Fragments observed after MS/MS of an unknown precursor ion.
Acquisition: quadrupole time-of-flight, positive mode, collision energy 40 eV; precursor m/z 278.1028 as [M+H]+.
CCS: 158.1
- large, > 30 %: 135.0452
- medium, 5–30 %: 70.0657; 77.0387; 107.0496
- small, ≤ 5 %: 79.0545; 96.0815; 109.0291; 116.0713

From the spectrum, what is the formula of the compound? C14H15NO5. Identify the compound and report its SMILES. O=C(O)C1CCCN1C(=O)C1COc2ccccc2O1.
